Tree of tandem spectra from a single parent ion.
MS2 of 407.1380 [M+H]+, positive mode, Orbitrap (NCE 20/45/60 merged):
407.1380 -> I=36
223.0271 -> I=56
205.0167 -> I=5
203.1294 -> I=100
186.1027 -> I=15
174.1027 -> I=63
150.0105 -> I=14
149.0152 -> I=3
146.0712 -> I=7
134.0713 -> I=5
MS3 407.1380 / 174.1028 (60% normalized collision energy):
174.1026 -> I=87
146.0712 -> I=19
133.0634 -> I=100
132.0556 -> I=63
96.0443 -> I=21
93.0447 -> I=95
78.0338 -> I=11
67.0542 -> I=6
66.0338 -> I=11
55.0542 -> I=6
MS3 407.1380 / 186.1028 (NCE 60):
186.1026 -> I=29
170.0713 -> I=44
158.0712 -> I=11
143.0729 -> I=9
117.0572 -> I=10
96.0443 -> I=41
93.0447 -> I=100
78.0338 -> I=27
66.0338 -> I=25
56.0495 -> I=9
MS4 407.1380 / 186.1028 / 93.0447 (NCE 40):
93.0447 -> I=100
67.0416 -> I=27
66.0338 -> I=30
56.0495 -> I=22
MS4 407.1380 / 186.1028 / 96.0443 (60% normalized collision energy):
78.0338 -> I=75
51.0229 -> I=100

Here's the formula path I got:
C21H20ClN6O+, minus C11H8ClN3O gives C10H12N3+
C21H20ClN6O+, minus C10H8ClN3O gives C11H12N3+
Assigned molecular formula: C21H19ClN6O. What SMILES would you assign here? c1ccc2nnc(C3CCCN(C(=O)c4cc(-c5ccc(Cl)cc5)n[nH]4)C3)n2c1.
